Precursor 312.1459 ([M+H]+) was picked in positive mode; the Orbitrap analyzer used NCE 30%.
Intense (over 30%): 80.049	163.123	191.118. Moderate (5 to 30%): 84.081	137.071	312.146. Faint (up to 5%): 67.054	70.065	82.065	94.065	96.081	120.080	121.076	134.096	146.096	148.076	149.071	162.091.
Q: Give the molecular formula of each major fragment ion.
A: 191.118 C11H15N2O+; 163.123 C10H15N2+; 149.071 C8H9N2O+; 137.071 C7H9N2O+; 96.081 C6H10N+; 84.081 C5H10N+; 80.049 C5H6N+; 70.065 C4H8N+
Q: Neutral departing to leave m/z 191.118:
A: C5H3N3O
Q: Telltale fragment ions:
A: 84.081 = tetrahydropyridinium (piperidine type)
Q: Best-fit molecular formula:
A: C16H17N5O2
Q: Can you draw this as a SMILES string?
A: N#Cc1nccnc1OC1CCCN(C(=O)Cn2cccc2)C1
